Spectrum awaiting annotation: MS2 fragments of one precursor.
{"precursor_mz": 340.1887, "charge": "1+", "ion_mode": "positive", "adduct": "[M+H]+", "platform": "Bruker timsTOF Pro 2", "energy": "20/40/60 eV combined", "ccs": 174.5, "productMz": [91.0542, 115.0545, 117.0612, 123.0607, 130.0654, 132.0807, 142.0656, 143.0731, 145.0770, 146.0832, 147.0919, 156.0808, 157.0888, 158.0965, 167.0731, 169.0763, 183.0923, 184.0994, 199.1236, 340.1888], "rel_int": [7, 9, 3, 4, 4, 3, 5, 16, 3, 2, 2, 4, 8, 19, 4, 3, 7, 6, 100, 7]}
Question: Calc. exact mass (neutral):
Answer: 339.1808
Question: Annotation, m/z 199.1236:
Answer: C13H15N2+
Question: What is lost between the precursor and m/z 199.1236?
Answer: C4H7N5O
Question: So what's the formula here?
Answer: C17H21N7O
Question: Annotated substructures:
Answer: amide; benzene ring; pyrazole
Question: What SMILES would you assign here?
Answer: Cc1ccccc1-n1nc(C)c(CN(C)C(=O)Cn2cnnn2)c1C
